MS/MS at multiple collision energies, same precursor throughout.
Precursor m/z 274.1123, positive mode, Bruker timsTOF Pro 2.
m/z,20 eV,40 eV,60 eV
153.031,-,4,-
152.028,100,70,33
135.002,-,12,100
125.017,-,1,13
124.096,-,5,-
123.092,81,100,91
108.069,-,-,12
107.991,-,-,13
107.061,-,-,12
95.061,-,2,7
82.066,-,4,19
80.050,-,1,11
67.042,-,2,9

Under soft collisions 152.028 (C6H6N3S+) leads; under hard collisions 135.002 (C6H3N2S+) leads.
{"adduct": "[M+H]+", "fragments": "152.028 C6H6N3S+, 135.002 C6H3N2S+, 123.092 C7H11N2+, 108.069 C6H8N2+, 107.061 C6H7N2+, 80.050 C5H6N+", "formula": "C13H15N5S", "smiles": "Cc1c(C(C)Nc2ncnc3sccc23)cnn1C", "name": "N-[1-(1,5-dimethyl-1H-pyrazol-4-yl)ethyl]thieno[2,3-d]pyrimidin-4-amine"}
